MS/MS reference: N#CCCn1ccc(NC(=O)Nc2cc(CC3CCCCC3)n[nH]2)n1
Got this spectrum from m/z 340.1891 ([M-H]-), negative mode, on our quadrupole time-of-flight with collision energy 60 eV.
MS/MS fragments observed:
82.041 4 = C3H4N3- | 108.021 13 = C4H2N3O- | 121.028 100 | 178.135 13 = C10H16N3- | 204.114 92 = C11H14N3O-
